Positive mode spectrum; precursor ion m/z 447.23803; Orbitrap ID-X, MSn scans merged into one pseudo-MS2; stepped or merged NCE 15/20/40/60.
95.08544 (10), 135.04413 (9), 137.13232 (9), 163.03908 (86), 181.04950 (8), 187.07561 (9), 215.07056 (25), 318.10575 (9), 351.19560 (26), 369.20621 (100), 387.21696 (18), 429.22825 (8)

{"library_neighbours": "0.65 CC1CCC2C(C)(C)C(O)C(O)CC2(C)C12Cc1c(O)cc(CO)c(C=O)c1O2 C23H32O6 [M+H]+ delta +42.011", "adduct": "[M+H]+", "neutral_mass": "446.2305", "formula": "C25H34O7", "fragments": "369.20621 C23H29O4+; 351.19560 C23H27O3+; 163.03908 C9H7O3+", "smiles": "CC(=O)OC1C(O)CC2(C)C(CCC(C)C23Cc2c(O)cc(CO)c(C=O)c2O3)C1(C)C", "reported_from": "Stachybotrys chartarum"}
